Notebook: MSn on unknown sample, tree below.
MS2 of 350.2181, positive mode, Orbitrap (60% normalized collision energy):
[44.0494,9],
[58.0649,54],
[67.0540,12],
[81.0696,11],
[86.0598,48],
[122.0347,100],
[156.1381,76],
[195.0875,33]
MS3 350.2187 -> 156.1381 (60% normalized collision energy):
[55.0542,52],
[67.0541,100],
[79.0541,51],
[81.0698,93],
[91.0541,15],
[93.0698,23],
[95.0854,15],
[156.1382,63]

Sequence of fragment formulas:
C17H28N5O3+ -(C8H10N4O2)-> C9H18NO+
{"adduct": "[M+H]+", "formula": "C17H27N5O3", "smiles": "CN(C)C(=O)Cn1ccc(NC(=O)N2CCC3(CCOCC3)CC2)n1"}
